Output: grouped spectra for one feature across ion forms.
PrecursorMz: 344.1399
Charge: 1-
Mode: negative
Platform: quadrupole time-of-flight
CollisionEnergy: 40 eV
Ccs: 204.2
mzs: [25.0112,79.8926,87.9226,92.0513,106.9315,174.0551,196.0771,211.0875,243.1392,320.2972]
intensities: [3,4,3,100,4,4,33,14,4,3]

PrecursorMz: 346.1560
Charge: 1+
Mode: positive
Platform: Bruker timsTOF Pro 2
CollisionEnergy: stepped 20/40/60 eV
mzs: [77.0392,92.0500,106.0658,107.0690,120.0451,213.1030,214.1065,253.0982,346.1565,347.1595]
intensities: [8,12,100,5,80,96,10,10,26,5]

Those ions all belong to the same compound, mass 345.1472 from 344.1399 as [M-H]-, 345.1487 from 346.1560 as [M+H]+.
formula	C21H19N3O2
fragments	from the [M-H]- precursor, 211.0875 C13H11N2O-, 196.0771 C13H10NO-, 92.0513 C6H6N-
smiles	O=C(CNc1ccccc1)Nc1ccc(C(=O)Nc2ccccc2)cc1
